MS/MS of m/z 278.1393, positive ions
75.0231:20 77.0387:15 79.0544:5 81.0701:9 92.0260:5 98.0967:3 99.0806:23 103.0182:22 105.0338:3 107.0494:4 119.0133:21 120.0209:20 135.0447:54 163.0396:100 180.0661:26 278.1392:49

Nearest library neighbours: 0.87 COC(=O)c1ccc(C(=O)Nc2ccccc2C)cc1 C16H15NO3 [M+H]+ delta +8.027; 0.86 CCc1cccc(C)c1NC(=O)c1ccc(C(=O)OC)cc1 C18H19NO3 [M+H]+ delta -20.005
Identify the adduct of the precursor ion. [M+H]+
Which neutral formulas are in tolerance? C15H19NO4 (+2.2 ppm), C10H20ClN5O2 (+5.3 ppm), C15H20ClN3 (-9.2 ppm); 16 CHNOPSFCl formulas within 10 ppm
Which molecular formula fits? C15H19NO4
Which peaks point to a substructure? 77.0387 = phenyl
Any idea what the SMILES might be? O=C(OC)c1cccc(C(=O)NC(C)C2CCCO2)c1
MS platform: Bruker timsTOF Pro 2
CE: stepped 20/40/60 eV
CCS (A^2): 165.8
